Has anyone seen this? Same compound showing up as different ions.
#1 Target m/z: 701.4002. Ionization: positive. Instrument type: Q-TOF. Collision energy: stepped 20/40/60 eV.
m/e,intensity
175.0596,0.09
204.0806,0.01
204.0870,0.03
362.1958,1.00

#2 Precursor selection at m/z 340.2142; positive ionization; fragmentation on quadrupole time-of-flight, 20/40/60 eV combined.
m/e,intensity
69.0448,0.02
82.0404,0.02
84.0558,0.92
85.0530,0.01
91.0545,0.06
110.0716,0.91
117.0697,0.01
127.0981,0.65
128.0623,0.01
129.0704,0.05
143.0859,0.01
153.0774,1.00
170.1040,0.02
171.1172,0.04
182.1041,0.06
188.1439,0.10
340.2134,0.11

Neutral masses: 339.2055 from 701.4002 as [2M+Na]+; 339.2069 from 340.2142 as [M+H]+.
Formula	C19H25N5O
Fragments	from the [M+H]+ precursor, 188.1439 C13H18N+; 153.0774 C6H9N4O+; 127.0981 C5H11N4+; 110.0716 C5H8N3+; 84.0558 C3H6N3+
Smiles	CC(NC(=O)N1CC2CCCCC21c1ccccc1)c1nncn1C
